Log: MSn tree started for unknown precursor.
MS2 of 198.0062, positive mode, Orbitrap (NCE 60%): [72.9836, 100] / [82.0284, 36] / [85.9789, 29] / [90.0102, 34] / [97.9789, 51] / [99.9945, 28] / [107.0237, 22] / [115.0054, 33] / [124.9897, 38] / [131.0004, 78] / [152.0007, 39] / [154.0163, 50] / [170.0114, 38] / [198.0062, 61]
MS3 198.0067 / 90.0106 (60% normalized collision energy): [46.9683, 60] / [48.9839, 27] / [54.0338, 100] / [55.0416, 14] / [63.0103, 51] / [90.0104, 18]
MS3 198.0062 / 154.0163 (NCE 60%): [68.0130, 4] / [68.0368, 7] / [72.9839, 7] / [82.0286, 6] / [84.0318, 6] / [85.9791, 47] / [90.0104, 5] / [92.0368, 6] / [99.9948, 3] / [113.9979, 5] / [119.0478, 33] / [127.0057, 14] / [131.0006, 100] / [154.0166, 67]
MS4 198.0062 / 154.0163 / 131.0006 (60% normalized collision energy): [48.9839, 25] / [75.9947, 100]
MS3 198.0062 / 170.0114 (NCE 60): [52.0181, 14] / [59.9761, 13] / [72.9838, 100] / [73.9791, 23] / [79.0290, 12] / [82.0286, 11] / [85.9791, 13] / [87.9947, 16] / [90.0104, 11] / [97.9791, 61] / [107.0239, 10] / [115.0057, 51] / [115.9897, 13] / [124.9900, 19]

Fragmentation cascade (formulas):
C7H5ClN3O2+, minus CO2 gives C6H5ClN3+
C7H5ClN3O2+, minus CO gives C6H5ClN3O+
Adduct	[M+H]+
Formula	C7H4ClN3O2
Smiles	O=C(O)c1cn2cc(Cl)cnc2n1
Name	6-Chloroimidazo[1,2-a]pyrimidine-2-carboxylic acid
